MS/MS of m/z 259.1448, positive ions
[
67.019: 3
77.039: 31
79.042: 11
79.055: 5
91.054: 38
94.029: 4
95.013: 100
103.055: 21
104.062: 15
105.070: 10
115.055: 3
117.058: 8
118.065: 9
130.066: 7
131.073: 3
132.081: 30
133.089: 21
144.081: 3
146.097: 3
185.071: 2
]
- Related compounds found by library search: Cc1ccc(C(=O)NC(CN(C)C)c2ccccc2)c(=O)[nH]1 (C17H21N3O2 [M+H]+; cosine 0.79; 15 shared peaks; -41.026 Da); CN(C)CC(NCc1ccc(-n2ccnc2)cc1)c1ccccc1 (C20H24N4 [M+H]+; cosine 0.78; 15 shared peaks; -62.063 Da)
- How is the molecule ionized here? [M+H-H2O]+
- Neutral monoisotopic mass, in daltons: 276.1474
- Deduce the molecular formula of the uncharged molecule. C15H20N2O3
- Fragmentation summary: 95.013 C5H3O2+; 91.054 C7H7+; 77.039 C6H5+
- Give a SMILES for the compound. CC1OCCN(Cc2ccc3c(c2)CCO3)C1C(N)=O
- Which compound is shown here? (2R,3S)-4-[(2,3-dihydro-1-benzofuran-5-yl)methyl]-2-methylmorpholine-3-carboxamide
- Instrument: Bruker timsTOF Pro 2
- Energy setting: 60 eV
- Collision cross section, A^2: 161.4
